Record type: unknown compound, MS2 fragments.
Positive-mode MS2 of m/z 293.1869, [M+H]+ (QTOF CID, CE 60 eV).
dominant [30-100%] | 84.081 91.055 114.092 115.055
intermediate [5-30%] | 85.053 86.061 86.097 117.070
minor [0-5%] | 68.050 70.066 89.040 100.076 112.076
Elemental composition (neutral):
C16H24N2O3
Functional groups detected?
amide, alcohol, tertiary amine, benzene ring, morpholine
Annotated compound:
4-ethyl-N-(2-hydroxy-3-phenylpropyl)morpholine-2-carboxamide
What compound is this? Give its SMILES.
CCN1CCOC(C(=O)NCC(O)Cc2ccccc2)C1
